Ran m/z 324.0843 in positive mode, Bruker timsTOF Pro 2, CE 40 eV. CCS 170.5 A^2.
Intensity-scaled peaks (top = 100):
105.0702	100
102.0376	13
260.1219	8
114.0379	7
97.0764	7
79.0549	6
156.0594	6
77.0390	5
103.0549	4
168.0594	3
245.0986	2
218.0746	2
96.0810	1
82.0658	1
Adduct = [M+H]+
Candidate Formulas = C12H18ClNO7 (-0.5 ppm), C14H17N3O2S2 (+2.5 ppm), C11H10FN7O4 (-2.5 ppm), C11H15F2N3O4S (+5.9 ppm), C7H17F3N5O2PS (-6.9 ppm); 72 CHNOPSFCl formulas within 10 ppm
Formula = C14H17N3O2S2
Precursor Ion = C14H18N3O2S2+
Fragments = 156.0594 C6H10N3S+, 105.0702 C8H9+, 103.0549 C8H7+, 79.0549 C6H7+, 77.0390 C6H5+
Diagnostic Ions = 77.0390 = phenyl
Smiles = Cc1ccc(CS(=O)(=O)c2nnc(N3CCCC3)s2)cc1
